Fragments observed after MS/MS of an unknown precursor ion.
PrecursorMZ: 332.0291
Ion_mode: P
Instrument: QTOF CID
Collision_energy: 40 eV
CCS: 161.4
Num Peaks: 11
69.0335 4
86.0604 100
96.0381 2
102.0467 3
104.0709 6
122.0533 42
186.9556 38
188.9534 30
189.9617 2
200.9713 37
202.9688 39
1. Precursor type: [M+H]+
2. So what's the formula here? C13H15BrFNO3
3. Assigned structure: CC(CNC(=O)CCc1ccc(Br)cc1F)C(=O)O
4. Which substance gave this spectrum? 3-[3-(4-bromo-2-fluorophenyl)propanamido]-2-methylpropanoic acid
